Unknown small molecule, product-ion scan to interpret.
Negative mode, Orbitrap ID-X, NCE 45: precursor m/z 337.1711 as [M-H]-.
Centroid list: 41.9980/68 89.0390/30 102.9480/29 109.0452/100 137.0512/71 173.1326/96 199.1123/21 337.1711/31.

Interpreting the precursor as [M-H]- gives M = 337.1711 + 1.0073, i.e. 338.1784 Da.
Accurate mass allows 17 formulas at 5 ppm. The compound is C21H23FN2O (-3.1 ppm, 11 rings plus double bonds).
Main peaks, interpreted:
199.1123 C14H15O-, loss of C7H7FN2
173.1326 C13H17-, loss of C8H5FN2O
137.0512 C7H6FN2-, loss of C14H16O
89.0390 C7H5-, loss of C14H17FN2O
41.9980 CNO-, loss of C20H22FN; cyanate
Q: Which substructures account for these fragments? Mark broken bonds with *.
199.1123 *C(=O)C1CC1c1ccc(C(C)(C)C)cc1
173.1326 *C1CC1c1ccc(C(C)(C)C)cc1
137.0512 *NN=Cc1cccc(F)c1
The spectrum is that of 2-(4-tert-Butylphenyl)-N'-[(E)-(3-fluorophenyl)methylidene]cyclopropanecarbohydrazide, C21H23FN2O, SMILES CC(C)(C)c1ccc(C2CC2C(=O)NN=Cc2cccc(F)c2)cc1.
Stereochemistry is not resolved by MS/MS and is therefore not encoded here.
